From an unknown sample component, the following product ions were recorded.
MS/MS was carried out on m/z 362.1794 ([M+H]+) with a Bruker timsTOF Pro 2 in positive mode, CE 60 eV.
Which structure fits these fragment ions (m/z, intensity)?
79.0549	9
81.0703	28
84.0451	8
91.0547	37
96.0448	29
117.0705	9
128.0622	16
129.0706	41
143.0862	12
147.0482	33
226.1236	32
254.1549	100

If [M+H]+ is correct, the neutral compound is 362.1794 - 1.0073 = 361.1721 Da.
Against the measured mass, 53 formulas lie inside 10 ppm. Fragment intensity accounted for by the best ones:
C18H21F2N5O +2.0 ppm, 100%
C20H27NO3S +2.7 ppm, 100%
C14H28N5O2PS +5.5 ppm, 100%
Explained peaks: C20H27NO3S ties C18H21F2N5O. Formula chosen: C20H27NO3S (+2.7 ppm, RDBE 8).
Working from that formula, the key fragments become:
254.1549 C17H20NO+, loss of C3H8O2S
226.1236 C15H16NO+, loss of C5H12O2S
147.0482 C6H11O2S+, loss of C14H17NO
143.0862 C11H11+, loss of C9H17NO3S
129.0706 C10H9+, loss of C10H19NO3S
128.0622 C10H8+, loss of C10H20NO3S
96.0448 C5H6NO+, loss of C15H22O2S
91.0547 C7H7+, loss of C13H21NO3S; benzyl/tropylium
81.0703 C6H9+, loss of C14H19NO3S
Our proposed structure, O=C(CC1CCCS(=O)(=O)C1)N1CC(c2ccccc2)C2(CCC2)C1, matches the formula C20H27NO3S.
